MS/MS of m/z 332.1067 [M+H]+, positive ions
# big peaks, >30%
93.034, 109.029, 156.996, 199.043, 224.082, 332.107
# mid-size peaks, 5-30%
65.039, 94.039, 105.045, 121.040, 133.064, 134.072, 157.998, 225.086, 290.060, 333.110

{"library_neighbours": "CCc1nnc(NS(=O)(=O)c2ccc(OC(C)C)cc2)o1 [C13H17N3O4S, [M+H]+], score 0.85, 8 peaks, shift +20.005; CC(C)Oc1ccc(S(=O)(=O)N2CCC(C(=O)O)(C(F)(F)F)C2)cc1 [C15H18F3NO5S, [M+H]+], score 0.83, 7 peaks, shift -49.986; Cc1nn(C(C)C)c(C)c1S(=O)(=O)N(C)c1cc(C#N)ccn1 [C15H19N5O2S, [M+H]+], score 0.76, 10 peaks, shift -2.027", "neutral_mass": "331.0991", "candidate_formulas": "C10H16F3N3O6 (+0.9 ppm), C16H17N3O3S (+1.1 ppm), C14H19FNO5P (+2.8 ppm), C11H17F4N3O2S (+5.0 ppm); 66 CHNOPSFCl formulas within 10 ppm", "formula": "C16H17N3O3S", "fragments": "290.060 C13H12N3O3S+; 199.043 C9H11O3S+; 156.996 C6H5O3S+; 134.072 C7H8N3+; 93.034 C6H5O+", "neutral_losses": "C3H6 (propene) to 290.060", "smiles": "Cc1cc(C#N)cc(NS(=O)(=O)c2ccc(OC(C)C)cc2)n1", "name": "N-(4-cyano-6-methylpyridin-2-yl)-4-(propan-2-yloxy)benzene-1-sulfonamide", "instrument": "Bruker timsTOF Pro 2", "collision_energy": "stepped 20/40/60 eV", "ccs": "184.7"}
